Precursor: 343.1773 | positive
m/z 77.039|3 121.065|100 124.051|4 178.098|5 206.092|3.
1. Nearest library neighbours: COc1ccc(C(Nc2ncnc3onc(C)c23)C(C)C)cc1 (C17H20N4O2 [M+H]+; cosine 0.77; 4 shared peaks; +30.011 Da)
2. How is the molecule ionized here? [M+H]+
3. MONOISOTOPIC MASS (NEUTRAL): 342.1692
4. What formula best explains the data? C18H22N4O3
5. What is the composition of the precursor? C18H23N4O3+
6. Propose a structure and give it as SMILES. n1cnc(N2CCC(C(=O)NCc3ccc(OC)cc3)CC2)cc1O
7. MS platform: Bruker timsTOF Pro 2
8. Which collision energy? 40 eV
9. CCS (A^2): 170.1
